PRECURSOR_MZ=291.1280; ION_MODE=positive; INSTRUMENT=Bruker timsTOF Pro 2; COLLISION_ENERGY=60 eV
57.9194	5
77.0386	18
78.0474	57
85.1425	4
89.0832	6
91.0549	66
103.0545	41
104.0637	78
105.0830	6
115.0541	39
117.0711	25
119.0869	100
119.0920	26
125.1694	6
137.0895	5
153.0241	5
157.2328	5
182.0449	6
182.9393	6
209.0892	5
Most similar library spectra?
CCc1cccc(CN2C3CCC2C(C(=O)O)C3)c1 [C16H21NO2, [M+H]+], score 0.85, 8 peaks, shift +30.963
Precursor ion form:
[M+H]+
How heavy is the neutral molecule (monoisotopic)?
290.1201
Anyone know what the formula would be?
C14H18N4OS
Which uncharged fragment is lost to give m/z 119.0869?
C5H8N4OS
Informative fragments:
91.0549 = benzyl/tropylium; 77.0386 = phenyl
Unsaturation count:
8
Proposed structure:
Cc1ccc(C)c(CSc2nnc(C)n2CC(N)=O)c1
Compound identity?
2-(3-{[(2,5-dimethylphenyl)methyl]sulfanyl}-5-methyl-4H-1,2,4-triazol-4-yl)acetamide
